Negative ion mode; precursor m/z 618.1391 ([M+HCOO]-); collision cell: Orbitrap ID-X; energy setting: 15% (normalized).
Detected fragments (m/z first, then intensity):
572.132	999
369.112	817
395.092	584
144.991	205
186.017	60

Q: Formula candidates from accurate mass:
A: C25H22F3N7O4S (+0.5 ppm), C18H35Cl2F2N5O5S2 (-2.7 ppm), C27H23N7O6S (-3.8 ppm), C33H27ClF2NO2P (-4.7 ppm); 338 CHNOPSFCl formulas within 5 ppm
Q: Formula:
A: C25H22F3N7O4S
Q: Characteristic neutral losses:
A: CH2O2 (formic acid from the adduct) to 572.132
Q: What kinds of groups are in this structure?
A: aniline nitrogen; sulfonamide; urea; benzene ring; pyrimidine; trifluoromethyl
Q: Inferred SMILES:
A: CN(c1ccc(NC(=O)Nc2ccc(OC(F)(F)F)cc2)cc1)c1ccnc(Nc2cccc(S(N)(=O)=O)c2)n1
